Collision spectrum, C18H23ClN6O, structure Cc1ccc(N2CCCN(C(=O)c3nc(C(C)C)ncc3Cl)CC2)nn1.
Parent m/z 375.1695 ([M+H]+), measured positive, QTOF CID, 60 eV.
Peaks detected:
S [30-100%]: 112.991 [C4H2ClN2+]; 122.072; 150.104; 155.038 [C7H8ClN2+]
M [5-30%]: 85.980; 93.045 [C5H5N2+]; 94.053 [C5H6N2+]; 95.061 [C5H7N2+]; 109.076 [C6H9N2+]; 110.072 [C5H8N3+]; 134.072 [C7H8N3+]; 136.088 [C7H10N3+]; 148.087 [C8H10N3+]; 157.054 [C7H10ClN2+]; 182.049 [C8H9ClN3+]; 219.124 [C11H15N4O+]
CCS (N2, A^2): 181.8
